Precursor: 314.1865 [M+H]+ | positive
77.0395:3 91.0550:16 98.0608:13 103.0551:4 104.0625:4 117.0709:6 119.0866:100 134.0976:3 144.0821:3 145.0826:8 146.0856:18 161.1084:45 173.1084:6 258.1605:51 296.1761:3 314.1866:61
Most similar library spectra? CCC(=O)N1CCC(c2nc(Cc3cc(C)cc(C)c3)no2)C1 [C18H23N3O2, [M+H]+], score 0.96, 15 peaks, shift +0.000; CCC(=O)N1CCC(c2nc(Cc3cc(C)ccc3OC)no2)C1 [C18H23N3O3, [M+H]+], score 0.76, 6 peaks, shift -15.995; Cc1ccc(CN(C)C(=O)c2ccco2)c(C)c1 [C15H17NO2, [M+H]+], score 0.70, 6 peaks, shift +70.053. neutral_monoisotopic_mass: 313.1790. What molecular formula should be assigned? C18H23N3O2. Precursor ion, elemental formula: C18H24N3O2+. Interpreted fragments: 258.1605 C15H20N3O+, 173.1084 C11H13N2+, 161.1084 C10H13N2+, 146.0856 C9H10N2+, 119.0866 C9H11+, 117.0709 C9H9+, 98.0608 C5H8NO+, 91.0550 C7H7+. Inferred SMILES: c1(C2CCN(C(=O)CC)C2)nc(Cc2cc(C)ccc2C)no1. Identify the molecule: 1-(3-{3-[(2,5-dimethylphenyl)methyl]-1,2,4-oxadiazol-5-yl}pyrrolidin-1-yl)propan-1-one. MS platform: Bruker timsTOF Pro 2. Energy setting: 20/40/60 eV combined. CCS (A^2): 167.7.
